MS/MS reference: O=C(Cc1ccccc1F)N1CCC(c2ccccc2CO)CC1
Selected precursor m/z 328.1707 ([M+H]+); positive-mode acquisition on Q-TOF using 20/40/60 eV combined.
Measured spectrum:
large [>30%]: 109.0453 [C7H6F+], 174.1283
medium [5-30%]: 310.1608 [C20H21FNO+], 328.1718 [C20H23FNO2+]
small [<5%]: 83.0300
CCS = 181.4
